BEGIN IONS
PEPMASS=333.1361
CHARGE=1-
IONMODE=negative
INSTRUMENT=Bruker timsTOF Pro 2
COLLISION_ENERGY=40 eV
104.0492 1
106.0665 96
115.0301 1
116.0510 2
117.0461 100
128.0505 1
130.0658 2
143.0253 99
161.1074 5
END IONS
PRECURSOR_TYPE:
[M-H]-
Candidate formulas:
C12H18N10S (-0.9 ppm), C19H18N4O2 (+1.2 ppm), C17H28Cl2O2 (-9.8 ppm); 58 CHNOPSFCl formulas within 10 ppm
Predicted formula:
C19H18N4O2
Top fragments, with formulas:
161.1074 C10H13N2-, 143.0253 C8H3N2O-, 117.0461 C7H5N2-, 106.0665 C7H8N-
Annotation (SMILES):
c1cccc2c1N(C)CCN(C(=O)C(=O)Nc1cccc(C#N)c1)C2
